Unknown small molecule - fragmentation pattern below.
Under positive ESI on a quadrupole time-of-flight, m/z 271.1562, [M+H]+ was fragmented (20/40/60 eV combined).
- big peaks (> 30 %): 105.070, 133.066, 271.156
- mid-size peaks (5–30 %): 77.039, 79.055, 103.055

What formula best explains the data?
C15H18N4O
Which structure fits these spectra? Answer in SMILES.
Cc1ccc(C(=O)Nc2nnc3n2CCCC3)c(C)c1
